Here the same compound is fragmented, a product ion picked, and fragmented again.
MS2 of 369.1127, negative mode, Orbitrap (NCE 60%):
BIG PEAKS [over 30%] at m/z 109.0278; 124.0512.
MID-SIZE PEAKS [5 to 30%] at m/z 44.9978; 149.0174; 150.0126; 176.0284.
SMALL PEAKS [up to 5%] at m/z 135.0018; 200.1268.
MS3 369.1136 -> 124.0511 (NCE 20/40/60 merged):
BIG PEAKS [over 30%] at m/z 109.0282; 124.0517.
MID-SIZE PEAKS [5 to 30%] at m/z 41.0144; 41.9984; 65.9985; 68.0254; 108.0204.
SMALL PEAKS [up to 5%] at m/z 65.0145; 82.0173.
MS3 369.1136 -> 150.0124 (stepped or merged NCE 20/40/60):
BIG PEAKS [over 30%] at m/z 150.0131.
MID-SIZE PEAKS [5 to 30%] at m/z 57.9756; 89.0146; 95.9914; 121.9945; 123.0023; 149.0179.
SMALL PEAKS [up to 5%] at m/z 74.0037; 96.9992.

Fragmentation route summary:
C17H17N6O2S- -(C12H11N3OS)-> C5H6N3O-
C17H17N6O2S- -(C11H13N3O2)-> C6H4N3S-
{"adduct": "[M-H]-", "formula": "C17H18N6O2S", "smiles": "COc1cc(NC(=O)C2CCCN(c3ncnc4sccc34)C2)ncn1"}
